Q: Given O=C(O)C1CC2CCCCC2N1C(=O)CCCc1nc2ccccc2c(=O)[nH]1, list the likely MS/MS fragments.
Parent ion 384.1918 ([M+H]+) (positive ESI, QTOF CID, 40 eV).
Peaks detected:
215.082:999 187.087:797 170.119:168 124.113:148 173.072:48 178.123:28 161.071:25
Collision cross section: 192.3
